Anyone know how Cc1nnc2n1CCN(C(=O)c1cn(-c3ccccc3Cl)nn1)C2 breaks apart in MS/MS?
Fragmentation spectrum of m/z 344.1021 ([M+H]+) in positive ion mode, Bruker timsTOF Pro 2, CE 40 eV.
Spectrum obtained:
#m/z intensidade atribuição
96.056 11 C4H6N3+
110.072 10 C5H8N3+
137.083 41 C6H9N4+
150.011 32
164.027 24
178.006 100
180.022 39
238.110 18
CCS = 185.4
